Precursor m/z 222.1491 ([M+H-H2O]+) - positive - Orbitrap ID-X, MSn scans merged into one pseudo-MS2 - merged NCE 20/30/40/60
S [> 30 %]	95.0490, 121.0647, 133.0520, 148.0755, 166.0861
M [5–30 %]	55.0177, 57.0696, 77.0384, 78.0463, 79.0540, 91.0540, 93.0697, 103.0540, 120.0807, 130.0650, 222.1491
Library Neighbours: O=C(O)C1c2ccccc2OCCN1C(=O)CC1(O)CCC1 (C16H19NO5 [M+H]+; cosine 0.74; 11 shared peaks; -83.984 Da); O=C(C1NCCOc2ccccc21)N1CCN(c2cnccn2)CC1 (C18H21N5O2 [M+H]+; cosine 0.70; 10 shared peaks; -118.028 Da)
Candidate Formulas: C13H21NO3 (+1.0 ppm), C10H22FNO4 (-3.8 ppm), C8H22ClN5O (+4.6 ppm); 5 CHNOPSFCl formulas within 5 ppm
Formula: C13H21NO3
Fragments: 166.0861 C9H12NO2+, 148.0755 C9H10NO+, 133.0520 C8H7NO+, 121.0647 C8H9O+, 95.0490 C6H7O+
Class: Benzenoids > Benzene and substituted derivatives > Benzyl alcohols
Name: Salbutamol
Smiles: CC(C)(C)NCC(O)c1ccc(O)c(CO)c1
